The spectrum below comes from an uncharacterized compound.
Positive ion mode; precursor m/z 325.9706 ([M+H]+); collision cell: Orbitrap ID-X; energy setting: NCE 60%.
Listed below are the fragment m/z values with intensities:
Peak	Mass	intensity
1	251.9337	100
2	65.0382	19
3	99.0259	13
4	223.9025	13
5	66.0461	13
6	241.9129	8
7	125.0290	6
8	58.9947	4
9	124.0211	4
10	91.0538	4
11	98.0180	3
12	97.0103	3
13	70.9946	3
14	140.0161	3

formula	C9H12INO2S
smiles	n1c(C(C)(C)C(=O)OCC)csc1I
